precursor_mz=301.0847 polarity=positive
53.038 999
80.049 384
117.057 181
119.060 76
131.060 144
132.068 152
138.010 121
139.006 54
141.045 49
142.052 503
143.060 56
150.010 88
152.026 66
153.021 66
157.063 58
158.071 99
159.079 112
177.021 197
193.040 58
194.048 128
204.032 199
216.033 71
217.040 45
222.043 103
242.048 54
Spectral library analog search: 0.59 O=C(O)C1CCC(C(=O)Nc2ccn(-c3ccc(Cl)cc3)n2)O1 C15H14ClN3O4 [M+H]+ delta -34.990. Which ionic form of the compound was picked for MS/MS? [M+H]+. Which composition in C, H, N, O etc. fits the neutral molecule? C15H13ClN4O. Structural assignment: N#CC1(CC(=O)Nc2ccn(-c3ccccc3Cl)n2)CC1. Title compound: N-[1-(2-chlorophenyl)-1H-pyrazol-3-yl]-2-(1-cyanocyclopropyl)acetamide. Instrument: Orbitrap ID-X. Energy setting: 60% (normalized).
